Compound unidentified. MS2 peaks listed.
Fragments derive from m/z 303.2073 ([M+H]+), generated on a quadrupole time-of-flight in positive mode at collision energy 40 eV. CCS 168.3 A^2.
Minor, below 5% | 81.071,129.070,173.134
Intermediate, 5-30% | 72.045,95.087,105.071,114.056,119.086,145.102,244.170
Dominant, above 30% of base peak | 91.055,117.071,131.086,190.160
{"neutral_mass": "302.1994", "precursor_ion": "C18H27N2O2+", "diagnostic_ions": "91.055 = benzyl/tropylium", "formula": "C18H26N2O2", "groups": "amide, benzene ring, pyrrolidine", "smiles": "CCC(c1ccccc1)C1CCCN1C(=O)CCNC(C)=O"}
